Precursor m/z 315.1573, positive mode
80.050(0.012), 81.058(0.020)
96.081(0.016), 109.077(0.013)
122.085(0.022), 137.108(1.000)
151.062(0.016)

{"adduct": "[M+H]+", "neutral_mass": "314.1491", "candidate_formulas": "C12H27FN2O2S2 (+0.7 ppm), C15H18N6O2 (+2.9 ppm), C14H28ClFO2S (+5.6 ppm), C13H28Cl2N2O2 (-8.8 ppm), C9H23ClN6O4 (+9.8 ppm); 42 CHNOPSFCl formulas within 10 ppm", "formula": "C15H18N6O2", "smiles": "COc1cnc(-c2noc(C(C)c3c(C)nn(C)c3C)n2)cn1", "instrument": "Bruker timsTOF Pro 2", "collision_energy": "40 eV", "ccs": "181.6"}
